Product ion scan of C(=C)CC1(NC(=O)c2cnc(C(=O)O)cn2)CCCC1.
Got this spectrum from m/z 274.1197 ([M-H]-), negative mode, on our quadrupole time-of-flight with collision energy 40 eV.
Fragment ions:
```
1) mass=79.0303, I=100
2) mass=95.0256, I=7
3) mass=120.0195, I=3
4) mass=122.0363, I=25
5) mass=230.1294, I=17
```
CCS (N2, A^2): 176.1
